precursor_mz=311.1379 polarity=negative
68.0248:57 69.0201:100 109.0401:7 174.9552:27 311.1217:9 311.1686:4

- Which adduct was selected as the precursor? [M-H]-
- What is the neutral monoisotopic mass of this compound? 312.1447
- Chemical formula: C14H16N8O
- Fragment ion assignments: 69.0201 CHN4-; 68.0248 C2H2N3-
- Sum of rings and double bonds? 11
- Connectivity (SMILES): n1ncn(CCCC(=O)Nc2ccc(Cn3cncn3)cc2)n1
- Instrument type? Orbitrap ID-X
- Energy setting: NCE 20%
